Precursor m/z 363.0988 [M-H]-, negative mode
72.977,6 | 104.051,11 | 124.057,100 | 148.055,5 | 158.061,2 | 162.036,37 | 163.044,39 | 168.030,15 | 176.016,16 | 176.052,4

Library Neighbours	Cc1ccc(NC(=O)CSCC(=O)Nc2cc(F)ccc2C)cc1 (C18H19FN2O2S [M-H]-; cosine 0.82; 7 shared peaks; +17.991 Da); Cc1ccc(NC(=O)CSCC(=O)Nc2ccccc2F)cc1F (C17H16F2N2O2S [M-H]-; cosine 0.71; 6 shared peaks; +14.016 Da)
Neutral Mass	364.1057
Candidate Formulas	C18H18F2N2O2S (+1.0 ppm), C21H20N2S2 (-2.0 ppm), C19H17N4O2P (-7.8 ppm), C16H26ClO3PS (+8.8 ppm); 129 CHNOPSFCl formulas within 10 ppm
Formula	C18H18F2N2O2S
Precursor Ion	C18H17F2N2O2S-
Smiles	Cc1ccc(NC(=O)CSCC(=O)Nc2ccc(C)c(F)c2)cc1F
Name	N-(3-fluoro-4-methylphenyl)-2-({[(3-fluoro-4-methylphenyl)carbamoyl]methyl}sulfanyl)acetamide
Instrument	Bruker timsTOF Pro 2
Collision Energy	60 eV
Ccs	190.2
